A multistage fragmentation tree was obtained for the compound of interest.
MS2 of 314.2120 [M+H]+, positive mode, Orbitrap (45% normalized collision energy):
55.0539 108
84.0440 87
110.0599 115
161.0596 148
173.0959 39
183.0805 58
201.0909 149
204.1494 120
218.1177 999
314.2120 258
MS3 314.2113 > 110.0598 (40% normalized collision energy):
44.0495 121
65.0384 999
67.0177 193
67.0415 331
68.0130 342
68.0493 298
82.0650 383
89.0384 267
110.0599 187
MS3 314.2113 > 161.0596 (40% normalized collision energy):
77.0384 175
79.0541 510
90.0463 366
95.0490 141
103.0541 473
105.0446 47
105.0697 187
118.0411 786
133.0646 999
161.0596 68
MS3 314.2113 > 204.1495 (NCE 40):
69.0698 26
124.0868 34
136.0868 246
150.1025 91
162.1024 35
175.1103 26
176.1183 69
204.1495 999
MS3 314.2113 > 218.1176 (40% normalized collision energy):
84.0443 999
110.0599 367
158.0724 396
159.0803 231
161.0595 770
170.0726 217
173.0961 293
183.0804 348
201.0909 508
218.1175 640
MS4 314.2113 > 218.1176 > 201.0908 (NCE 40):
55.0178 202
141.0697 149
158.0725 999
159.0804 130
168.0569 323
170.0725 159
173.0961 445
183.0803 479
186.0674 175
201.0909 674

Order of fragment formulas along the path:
C20H28NO2+ -(C14H20O)-> C6H8NO+
C20H28NO2+ -(C10H19N)-> C10H9O2+
C20H28NO2+ -(C7H12)-> C13H16NO2+ -(H3N)-> C13H13O2+
Anyone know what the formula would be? C20H27NO2. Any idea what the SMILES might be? COc1ccc(C2CC(=O)C=C(NC3CCCCCC3)C2)cc1.
